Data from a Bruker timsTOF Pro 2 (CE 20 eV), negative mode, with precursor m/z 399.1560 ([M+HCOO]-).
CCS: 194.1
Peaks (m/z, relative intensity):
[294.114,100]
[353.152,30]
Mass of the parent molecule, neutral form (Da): 354.1580
Give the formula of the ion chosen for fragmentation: C21H23N2O6-
Fragment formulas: 353.152 C20H21N2O4-, 294.114 C18H16NO3-
Interpret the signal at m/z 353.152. C20H21N2O4-
Losses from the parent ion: CH2O2 (formic acid from the adduct) to 353.152
Molecular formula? C20H22N2O4
Anyone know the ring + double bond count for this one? 11
Present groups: amide, alcohol, benzene ring, piperidine
Translate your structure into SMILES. NC(=O)CC1(O)CCCN(C(=O)c2ccc(Oc3ccccc3)cc2)C1
